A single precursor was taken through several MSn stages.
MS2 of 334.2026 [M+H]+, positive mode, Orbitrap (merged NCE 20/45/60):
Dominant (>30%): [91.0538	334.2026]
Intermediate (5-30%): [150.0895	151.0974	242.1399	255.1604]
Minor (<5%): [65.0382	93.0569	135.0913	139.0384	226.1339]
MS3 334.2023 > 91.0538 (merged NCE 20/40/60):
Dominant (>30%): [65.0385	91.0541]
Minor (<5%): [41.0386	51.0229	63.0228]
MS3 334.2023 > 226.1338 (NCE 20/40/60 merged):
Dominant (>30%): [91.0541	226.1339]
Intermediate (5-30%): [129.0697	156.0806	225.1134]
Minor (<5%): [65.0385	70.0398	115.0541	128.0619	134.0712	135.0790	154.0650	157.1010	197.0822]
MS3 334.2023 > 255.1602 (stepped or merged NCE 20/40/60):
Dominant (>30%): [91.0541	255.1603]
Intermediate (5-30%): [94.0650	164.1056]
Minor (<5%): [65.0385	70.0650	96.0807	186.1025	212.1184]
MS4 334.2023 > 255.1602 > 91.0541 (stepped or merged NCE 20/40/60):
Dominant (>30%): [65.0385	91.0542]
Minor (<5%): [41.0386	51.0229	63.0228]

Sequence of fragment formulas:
C20H24N5+ -(C13H17N5)-> C7H7+
C20H24N5+ -(C6H8N2)-> C14H16N3+
C20H24N5+ -(C5H5N)-> C15H19N4+ -(C8H12N4)-> C7H7+
FORMULA: C20H23N5
SMILES: c1ccc(Cn2cnnc2C2CCCN(Cc3ccccn3)C2)cc1
